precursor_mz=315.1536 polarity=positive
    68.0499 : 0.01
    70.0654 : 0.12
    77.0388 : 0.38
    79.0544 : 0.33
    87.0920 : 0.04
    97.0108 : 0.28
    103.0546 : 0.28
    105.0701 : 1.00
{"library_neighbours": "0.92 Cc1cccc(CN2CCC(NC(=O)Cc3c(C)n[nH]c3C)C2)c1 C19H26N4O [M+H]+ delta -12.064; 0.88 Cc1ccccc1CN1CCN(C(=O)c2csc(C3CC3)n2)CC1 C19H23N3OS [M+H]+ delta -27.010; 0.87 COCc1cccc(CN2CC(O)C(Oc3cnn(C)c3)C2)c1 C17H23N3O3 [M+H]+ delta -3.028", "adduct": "[M+H]+", "neutral_mass": "314.1453", "candidate_formulas": "C10H24ClFN6S (+2.4 ppm), C18H22N2OS (+3.3 ppm), C13H28FO3PS (-5.6 ppm), C12H22ClF3N4 (-7.0 ppm); 39 CHNOPSFCl formulas within 10 ppm", "formula": "C18H22N2OS", "precursor_ion": "C18H23N2OS+", "fragments": "105.0701 C8H9+; 79.0544 C6H7+; 77.0388 C6H5+", "diagnostic_ions": "77.0388 = phenyl; 70.0654 = pyrrolinium (proline/pyrrolidine immonium)", "smiles": "CC(c1ccccc1)N1CCC(NC(=O)Cc2cccs2)C1", "name": "N-[1-(1-phenylethyl)pyrrolidin-3-yl]-2-(thiophen-2-yl)acetamide", "instrument": "Bruker timsTOF Pro 2", "collision_energy": "60 eV", "ccs": "177.3"}
